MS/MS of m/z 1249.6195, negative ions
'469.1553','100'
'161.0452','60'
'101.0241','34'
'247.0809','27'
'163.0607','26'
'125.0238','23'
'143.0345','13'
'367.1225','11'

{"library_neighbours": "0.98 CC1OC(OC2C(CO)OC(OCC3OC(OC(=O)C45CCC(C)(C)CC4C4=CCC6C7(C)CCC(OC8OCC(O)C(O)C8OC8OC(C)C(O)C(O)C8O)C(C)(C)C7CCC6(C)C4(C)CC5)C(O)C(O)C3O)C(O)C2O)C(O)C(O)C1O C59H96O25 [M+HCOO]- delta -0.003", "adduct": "[M+HCOO]-", "formula": "C59H96O25", "precursor_ion": "C60H97O27-", "fragments": "469.1553 C18H29O14-, 161.0452 C6H9O5-, 101.0241 C4H5O3-", "rdbe": "12", "class": "Terpene glycosides", "smiles": "CC12CCC(OC3OCC(O)C(O)C3OC3OC(CO)C(O)C(O)C3OC3OC(C)C(O)C(O)C3O)C(C)(C)C1CCC1(C)C2CC=C2C3CC(C)(C)CCC3(C(=O)OC3OC(CO)C(OC4OC(C)C(O)C(O)C4O)C(O)C3O)CCC21C", "instrument": "Orbitrap ID-X", "collision_energy": "20% (normalized)"}
